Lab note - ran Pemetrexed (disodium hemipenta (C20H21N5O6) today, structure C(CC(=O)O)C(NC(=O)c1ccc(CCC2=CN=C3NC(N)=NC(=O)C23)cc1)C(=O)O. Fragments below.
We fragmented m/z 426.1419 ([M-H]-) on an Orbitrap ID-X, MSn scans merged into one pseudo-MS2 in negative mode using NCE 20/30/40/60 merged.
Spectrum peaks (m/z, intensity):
**abundant** 297.098 426.140 [C20H20N5O6-] 135.045
**less abundant** 339.145 [C18H19N4O3-] 161.046 [C7H5N4O-] 119.049 [C6H5N3-] 84.045 [C4H6NO-] 382.151 [C19H20N5O4-] 91.055 [C7H7-] 176.108 [C11H14NO-] 118.041 [C6H4N3-] 280.072 128.035 [C5H6NO3-] 65.998 [C3NO-] 254.093 [C14H12N3O2-] 134.061 [C8H8NO-] 162.054 [C7H6N4O-] 90.022 [C5H2N2-] 145.028 [C7H3N3O-] 408.130 [C20H18N5O5-]
